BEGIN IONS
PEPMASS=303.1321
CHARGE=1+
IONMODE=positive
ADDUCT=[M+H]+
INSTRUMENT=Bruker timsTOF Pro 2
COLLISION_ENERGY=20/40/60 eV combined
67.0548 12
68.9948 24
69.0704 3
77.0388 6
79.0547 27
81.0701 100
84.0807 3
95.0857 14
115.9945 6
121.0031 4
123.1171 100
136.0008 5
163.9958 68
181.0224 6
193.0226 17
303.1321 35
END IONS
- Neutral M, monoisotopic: 302.1242
- Ion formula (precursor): C14H18F3N2O2+
- Fragmentation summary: 163.9958 C5HF3NO2+; 123.1171 C9H15+; 81.0701 C6H9+; 79.0547 C6H7+; 68.9948 CF3+
- Ion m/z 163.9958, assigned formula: C5HF3NO2+
- Fragment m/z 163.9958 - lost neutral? C9H17N
- Which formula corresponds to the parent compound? C14H17F3N2O2
- Count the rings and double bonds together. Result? 6
- What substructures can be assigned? amide, trifluoromethyl
- Structure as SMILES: CC(C)C1N(C(=O)c2conc2C(F)(F)F)CC12CCC2
